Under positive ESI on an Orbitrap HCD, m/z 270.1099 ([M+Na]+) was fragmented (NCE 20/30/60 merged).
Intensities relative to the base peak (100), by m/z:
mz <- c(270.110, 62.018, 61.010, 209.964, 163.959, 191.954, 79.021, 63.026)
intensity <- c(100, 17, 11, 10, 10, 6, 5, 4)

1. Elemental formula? C14H17NO3
2. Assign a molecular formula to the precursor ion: C14H17NNaO3+
